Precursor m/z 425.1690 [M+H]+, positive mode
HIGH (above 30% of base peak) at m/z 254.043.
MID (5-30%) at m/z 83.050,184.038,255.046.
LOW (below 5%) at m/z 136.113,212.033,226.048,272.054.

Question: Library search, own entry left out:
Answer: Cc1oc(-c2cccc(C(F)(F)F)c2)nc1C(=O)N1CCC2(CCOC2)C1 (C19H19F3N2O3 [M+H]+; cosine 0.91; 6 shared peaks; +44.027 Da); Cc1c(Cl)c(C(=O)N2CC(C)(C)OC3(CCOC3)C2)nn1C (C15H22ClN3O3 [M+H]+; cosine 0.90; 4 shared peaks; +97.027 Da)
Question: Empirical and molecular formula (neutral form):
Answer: C21H23F3N2O4
Question: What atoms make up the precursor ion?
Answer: C21H24F3N2O4+
Question: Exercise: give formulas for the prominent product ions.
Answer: 254.043 C12H7F3NO2+; 212.033 C10H5F3NO+; 184.038 C9H5F3N+; 83.050 C5H7O+
Question: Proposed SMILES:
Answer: Cc1oc(-c2cccc(C(F)(F)F)c2)nc1C(=O)N1CC(C)(C)OC2(CCOC2)C1
Question: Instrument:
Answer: Bruker timsTOF Pro 2
Question: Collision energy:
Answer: 40 eV
Question: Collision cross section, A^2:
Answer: 192.9
